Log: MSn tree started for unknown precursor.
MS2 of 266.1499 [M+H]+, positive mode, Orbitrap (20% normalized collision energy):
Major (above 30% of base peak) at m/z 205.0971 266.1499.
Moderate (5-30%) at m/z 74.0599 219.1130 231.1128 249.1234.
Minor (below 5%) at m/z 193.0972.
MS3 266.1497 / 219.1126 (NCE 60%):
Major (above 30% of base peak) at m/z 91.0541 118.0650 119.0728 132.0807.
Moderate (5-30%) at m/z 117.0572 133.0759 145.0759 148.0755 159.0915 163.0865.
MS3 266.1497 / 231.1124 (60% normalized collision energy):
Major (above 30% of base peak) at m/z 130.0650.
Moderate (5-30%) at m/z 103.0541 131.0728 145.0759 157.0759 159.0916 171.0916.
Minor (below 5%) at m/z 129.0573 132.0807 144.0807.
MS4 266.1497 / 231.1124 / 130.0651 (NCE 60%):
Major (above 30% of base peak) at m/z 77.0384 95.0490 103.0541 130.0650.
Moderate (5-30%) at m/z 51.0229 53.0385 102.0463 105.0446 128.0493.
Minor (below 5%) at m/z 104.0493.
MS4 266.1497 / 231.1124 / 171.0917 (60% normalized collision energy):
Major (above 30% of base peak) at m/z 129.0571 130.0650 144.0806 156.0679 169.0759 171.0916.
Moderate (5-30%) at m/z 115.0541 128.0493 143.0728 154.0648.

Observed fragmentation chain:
C13H20N3O3+, minus CH5NO gives C12H15N2O2+
C13H20N3O3+, minus H5NO gives C13H15N2O2+, minus C4H7NO2 gives C9H8N+
C13H20N3O3+, minus H5NO gives C13H15N2O2+, minus C2H4O2 gives C11H11N2+
{"formula": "C13H19N3O3", "smiles": "NCC(O)CNc1ccc(N2CCOCC2=O)cc1"}
